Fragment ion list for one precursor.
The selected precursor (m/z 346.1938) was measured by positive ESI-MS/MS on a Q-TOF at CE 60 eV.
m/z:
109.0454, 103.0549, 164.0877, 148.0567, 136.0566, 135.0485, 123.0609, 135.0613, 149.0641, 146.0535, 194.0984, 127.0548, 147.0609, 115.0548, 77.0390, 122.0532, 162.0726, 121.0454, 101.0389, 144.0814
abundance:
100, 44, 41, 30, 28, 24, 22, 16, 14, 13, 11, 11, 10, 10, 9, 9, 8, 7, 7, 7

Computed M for [M+H]+: 346.1938 - 1.0073 = 345.1865
formula_candidates=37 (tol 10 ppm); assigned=C19H24FN3O2; error=+3.7 ppm; rdbe=9
Explaining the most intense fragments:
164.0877 C10H11FN+, loss of C9H14N2O2
148.0567 C9H7FN+, loss of C10H18N2O2
136.0566 C8H7FN+, loss of C11H18N2O2
135.0613 C9H8F+, loss of C10H17N3O2
135.0485 C8H6FN+, loss of C11H19N2O2
123.0609 C8H8F+, loss of C11H17N3O2
109.0454 C7H6F+, loss of C12H19N3O2; fluorobenzyl
Explained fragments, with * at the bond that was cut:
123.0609 *CC(*)c1ccccc1F
109.0454 *C(*)c1ccccc1F
Identified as Fc1ccccc1C1CN(Cc2noc(C3CCCCC3)n2)CCO1 (molecular formula C19H24FN3O2).
